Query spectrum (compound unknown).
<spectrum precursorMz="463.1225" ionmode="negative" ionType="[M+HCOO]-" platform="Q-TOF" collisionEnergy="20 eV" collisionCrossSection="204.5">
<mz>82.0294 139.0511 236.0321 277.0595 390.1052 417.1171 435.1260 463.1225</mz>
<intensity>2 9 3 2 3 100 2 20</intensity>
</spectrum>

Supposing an [M+HCOO]- ion, M works out to 463.1225 - 44.9982 = 418.1243 Da.
Note: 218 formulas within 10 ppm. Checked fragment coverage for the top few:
C23H16F2N4O2 +0.4 ppm, 100%
C18H22N6O2S2 -0.6 ppm, 100%
C17H18N6O7 +1.4 ppm, 100%
C20H17F3N4O3 -2.3 ppm, 100%
Coverage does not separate C20H17F3N4O3 from C17H18N6O7; the formula is C20H17F3N4O3 (-2.3 ppm, RDBE 13).
My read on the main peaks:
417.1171 C20H16F3N4O3-, loss of formic acid from the adduct (CH2O2)
139.0511 C6H7N2O2-, loss of C15H11F3N2O3
Verdict: Cc1noc2nc(-c3cccc(C(F)(F)F)c3)cc(C(=O)N3CC(CC(N)=O)C3)c12 (formula C20H17F3N4O3).
